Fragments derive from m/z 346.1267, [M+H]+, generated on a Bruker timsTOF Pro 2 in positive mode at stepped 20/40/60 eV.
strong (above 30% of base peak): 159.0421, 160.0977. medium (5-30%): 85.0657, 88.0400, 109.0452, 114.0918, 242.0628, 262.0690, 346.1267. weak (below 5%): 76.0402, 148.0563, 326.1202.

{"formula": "C16H18F3NO4", "smiles": "O=C(O)CN(C(=O)Cc1ccccc1C(F)(F)F)C1CCOCC1"}
